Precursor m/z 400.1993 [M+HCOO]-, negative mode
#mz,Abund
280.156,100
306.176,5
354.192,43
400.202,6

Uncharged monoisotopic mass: 355.2008. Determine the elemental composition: C19H25N5O2. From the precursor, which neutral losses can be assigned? CH2O2 (formic acid from the adduct) to 354.192. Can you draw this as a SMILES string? Cc1ccc(C)c(C(C)N(C)c2ncnc3c2ncn3C(CO)CO)c1. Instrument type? Bruker timsTOF Pro 2. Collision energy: 20 eV. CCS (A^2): 207.7.
